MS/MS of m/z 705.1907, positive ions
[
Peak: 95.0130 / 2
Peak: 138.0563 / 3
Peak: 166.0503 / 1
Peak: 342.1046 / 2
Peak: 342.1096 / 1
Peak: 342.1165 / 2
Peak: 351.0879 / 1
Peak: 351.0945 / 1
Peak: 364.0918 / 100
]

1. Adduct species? [2M+Na]+
2. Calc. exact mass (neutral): 341.1012
3. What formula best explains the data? C17H15N3O5
4. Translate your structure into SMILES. COC(=O)c1ccc(-c2noc(C(C)NC(=O)c3ccoc3)n2)cc1
5. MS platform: Bruker timsTOF Pro 2
6. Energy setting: 40 eV
7. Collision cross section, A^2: 249.7
